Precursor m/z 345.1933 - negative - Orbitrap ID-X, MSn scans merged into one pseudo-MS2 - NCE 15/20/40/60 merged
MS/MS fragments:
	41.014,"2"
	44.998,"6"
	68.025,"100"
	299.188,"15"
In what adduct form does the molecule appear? [M+HCOO]-. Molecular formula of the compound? C17H24N4O. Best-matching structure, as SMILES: CCCc1ccc(C(=O)NC(Cn2ccnn2)C(C)C)cc1.
